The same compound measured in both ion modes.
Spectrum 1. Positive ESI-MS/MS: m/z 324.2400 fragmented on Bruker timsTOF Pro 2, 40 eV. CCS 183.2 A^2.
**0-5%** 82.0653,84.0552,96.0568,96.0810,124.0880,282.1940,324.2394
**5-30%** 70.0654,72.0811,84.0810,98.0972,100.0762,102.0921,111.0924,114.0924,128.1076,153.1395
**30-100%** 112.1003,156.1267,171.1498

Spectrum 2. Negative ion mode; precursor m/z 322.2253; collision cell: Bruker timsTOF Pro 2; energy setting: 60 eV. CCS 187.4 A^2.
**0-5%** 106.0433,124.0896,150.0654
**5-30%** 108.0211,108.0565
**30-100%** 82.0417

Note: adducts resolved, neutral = 323.2327 from 324.2400 as [M+H]+; 323.2326 from 322.2253 as [M-H]-.
Question: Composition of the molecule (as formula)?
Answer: C16H29N5O2
Question: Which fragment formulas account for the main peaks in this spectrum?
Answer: from the [M-H]- precursor, 108.0565 C5H6N3-, 108.0211 C4H2N3O-, 82.0417 C3H4N3-
Question: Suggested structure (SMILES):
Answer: CC(O)CN1CCN(CC(=O)Nc2ccnn2C(C)C)CC1C
